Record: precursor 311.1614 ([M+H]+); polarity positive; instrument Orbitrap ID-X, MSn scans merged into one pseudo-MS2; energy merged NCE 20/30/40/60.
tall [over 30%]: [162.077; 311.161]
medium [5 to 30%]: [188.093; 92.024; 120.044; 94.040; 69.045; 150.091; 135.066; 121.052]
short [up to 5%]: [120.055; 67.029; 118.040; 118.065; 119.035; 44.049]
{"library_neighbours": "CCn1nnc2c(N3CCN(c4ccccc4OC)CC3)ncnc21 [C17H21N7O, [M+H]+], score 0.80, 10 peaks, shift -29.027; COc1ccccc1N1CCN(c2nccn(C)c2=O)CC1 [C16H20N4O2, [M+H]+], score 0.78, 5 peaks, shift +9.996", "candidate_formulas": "C8H19F5N6O (+0.2 ppm), C16H18N6O (-0.3 ppm), C15H22F4O2 (-4.7 ppm); 18 CHNOPSFCl formulas within 5 ppm", "formula": "C16H18N6O", "fragments": "188.093 C9H10N5+; 162.077 C7H8N5+; 120.044 C7H6NO+; 94.040 C4H4N3+; 92.024 C4H2N3+", "smiles": "COc1ccccc1N1CCN(c2ncc(C#N)c(N)n2)CC1"}
